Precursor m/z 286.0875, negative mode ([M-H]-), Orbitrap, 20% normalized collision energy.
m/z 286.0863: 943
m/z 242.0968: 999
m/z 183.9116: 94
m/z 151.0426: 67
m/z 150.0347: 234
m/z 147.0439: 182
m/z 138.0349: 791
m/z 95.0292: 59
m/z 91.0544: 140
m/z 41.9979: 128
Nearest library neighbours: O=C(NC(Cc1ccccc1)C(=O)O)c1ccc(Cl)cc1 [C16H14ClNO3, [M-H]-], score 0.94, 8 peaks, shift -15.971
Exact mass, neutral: 287.0958
Elemental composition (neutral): C16H14FNO3
Annotated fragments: 242.0968 C15H13FNO-; 147.0439 C9H7O2-; 95.0292 C6H4F-; 91.0544 C7H7-; 41.9979 CNO-
Signature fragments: 41.9979 = cyanate
Tentative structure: O=C(NC(Cc1ccccc1)C(=O)O)c1ccc(F)cc1
